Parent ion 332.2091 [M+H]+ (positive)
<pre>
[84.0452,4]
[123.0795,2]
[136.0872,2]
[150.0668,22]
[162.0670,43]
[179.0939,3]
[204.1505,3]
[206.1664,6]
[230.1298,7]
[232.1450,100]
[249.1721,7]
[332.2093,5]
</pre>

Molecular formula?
C17H25N5O2
Elemental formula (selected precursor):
C17H26N5O2+
Fragment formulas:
232.1450 C13H18N3O+, 162.0670 C8H8N3O+, 150.0668 C7H8N3O+
DBE:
8
Assigned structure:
c1(NC(=O)NC2CNC(=O)C2)cnc(N2CCCCC2C)c(C)c1
MS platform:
Bruker timsTOF Pro 2
Which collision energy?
40 eV
CCS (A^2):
189.6
